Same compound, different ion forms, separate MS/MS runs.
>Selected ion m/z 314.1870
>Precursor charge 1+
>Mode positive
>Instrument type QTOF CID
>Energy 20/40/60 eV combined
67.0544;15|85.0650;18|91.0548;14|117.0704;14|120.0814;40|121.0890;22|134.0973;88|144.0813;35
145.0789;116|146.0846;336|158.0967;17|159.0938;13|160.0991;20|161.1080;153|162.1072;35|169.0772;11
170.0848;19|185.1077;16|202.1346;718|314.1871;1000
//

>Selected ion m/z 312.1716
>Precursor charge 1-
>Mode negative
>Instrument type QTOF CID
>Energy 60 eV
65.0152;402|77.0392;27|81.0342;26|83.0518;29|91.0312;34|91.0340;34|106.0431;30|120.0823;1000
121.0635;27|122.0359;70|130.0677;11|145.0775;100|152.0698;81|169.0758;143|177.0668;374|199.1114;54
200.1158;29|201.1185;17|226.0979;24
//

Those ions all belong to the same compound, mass 313.1797 from 314.1870 as [M+H]+; 313.1789 from 312.1716 as [M-H]-.
Deduce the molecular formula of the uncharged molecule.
C18H23N3O2
Interpreted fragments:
from the [M+H]+ precursor, 202.1346 C12H16N3+
Which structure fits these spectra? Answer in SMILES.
Cc1cc(C)cc(-n2nc(C)cc2NC(=O)C2CCOCC2)c1
